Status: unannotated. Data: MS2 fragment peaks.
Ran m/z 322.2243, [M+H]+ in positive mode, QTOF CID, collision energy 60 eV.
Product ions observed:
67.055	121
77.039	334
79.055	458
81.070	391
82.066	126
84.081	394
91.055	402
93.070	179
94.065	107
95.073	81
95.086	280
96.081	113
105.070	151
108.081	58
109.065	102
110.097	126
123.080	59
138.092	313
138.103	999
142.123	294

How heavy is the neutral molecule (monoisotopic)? 321.2165. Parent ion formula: C16H28N5O2+. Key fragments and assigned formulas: 138.103 C7H12N3+, 91.055 C7H7+, 84.081 C5H10N+, 81.070 C6H9+, 79.055 C6H7+. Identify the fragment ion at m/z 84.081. C5H10N+. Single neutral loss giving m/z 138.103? C9H16N2O2. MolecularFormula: C16H27N5O2. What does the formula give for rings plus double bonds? 6. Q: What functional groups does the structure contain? urea, pyrrolidine. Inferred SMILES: CC(C)(C)c1nc(CNC(=O)N2CCC3(CCOCC3)C2)n[nH]1. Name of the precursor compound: N-[(5-tert-butyl-1H-1,2,4-triazol-3-yl)methyl]-8-oxa-2-azaspiro[4.5]decane-2-carboxamide.
